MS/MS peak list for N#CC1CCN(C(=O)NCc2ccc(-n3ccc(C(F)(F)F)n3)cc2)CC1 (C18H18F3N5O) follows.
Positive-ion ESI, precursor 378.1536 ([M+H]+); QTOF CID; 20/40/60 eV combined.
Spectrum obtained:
small: 128.0626; 94.0654 [C6H8N+]; 177.0515; 178.0476; 182.0343; 130.0656
medium: 137.0714 [C7H9N2O+]; 111.0920 [C6H11N2+]; 166.0979 [C8H12N3O+]; 213.0635 [C10H8F3N2+]
large: 225.0638 [C11H8F3N2+]; 378.1544 [C18H19F3N5O+]
CCS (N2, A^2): 178.1
